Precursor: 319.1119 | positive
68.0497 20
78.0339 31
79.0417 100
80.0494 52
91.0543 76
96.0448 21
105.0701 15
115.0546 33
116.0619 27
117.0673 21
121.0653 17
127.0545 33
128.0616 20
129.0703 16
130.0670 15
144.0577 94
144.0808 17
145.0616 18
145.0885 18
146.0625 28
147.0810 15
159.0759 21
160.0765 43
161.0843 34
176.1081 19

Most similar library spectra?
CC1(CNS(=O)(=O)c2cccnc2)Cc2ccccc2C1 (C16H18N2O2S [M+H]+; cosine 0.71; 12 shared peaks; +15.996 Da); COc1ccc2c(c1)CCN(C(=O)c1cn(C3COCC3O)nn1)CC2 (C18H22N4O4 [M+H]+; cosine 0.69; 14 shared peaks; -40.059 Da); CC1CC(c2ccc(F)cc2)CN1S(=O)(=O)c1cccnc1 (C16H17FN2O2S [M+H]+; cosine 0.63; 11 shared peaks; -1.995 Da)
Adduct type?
[M+H]+
Neutral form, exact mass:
318.1038
What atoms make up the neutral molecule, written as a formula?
C16H18N2O3S
Proposed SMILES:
COc1ccccc1C1CCN(S(=O)(=O)c2cccnc2)C1
MS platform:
Bruker timsTOF Pro 2
Which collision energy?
60 eV
Collision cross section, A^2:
167.2
